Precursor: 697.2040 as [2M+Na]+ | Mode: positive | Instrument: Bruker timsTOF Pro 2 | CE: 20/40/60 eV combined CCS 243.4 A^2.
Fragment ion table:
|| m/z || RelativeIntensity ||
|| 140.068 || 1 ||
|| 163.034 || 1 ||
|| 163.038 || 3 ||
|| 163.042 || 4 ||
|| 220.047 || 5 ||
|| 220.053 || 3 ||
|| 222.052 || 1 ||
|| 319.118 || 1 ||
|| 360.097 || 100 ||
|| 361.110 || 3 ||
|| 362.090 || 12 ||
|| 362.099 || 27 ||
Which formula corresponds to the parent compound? C17H20ClNO4
Identify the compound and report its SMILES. O=C(O)CC1(CC(=O)N2CCC(O)C2c2ccc(Cl)cc2)CC1
